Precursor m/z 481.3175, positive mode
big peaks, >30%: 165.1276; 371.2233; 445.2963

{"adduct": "[M+H]+", "formula": "C27H44O7", "class": "Bile acids, alcohols and derivatives", "np_class": "Terpenoids; Steroids; Ecdysteroids", "name": "20-HYDROXYECDYSONE", "smiles": "CC(C)(O)CCC(O)C(C)(O)C1CCC2(O)C3=CC(=O)C4CC(O)C(O)CC4(C)C3CCC12C", "reported_from": "Rhaponticum carthamoides, Ajuga reptans, Rhaponticum integrifolium, among others", "instrument": "Orbitrap ID-X", "collision_energy": "15% (normalized)"}
